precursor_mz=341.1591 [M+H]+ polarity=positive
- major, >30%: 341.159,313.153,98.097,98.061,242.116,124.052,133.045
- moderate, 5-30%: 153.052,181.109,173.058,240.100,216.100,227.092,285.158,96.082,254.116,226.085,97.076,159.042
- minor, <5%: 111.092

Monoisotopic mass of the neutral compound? 340.1511. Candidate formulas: C11H17FN10O2 (-0.5 ppm), C16H19F3N4O (+2.1 ppm), C14H24N6S2 (+4.2 ppm), C11H26ClN6O2P (-7.4 ppm); 50 CHNOPSFCl formulas within 10 ppm. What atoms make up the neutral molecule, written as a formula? C16H19F3N4O. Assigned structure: CCN(CCc1ccc(C(F)(F)F)cc1)C(=O)c1nnn(C)c1C. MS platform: Bruker timsTOF Pro 2. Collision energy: 20/40/60 eV combined. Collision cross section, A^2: 171.3.
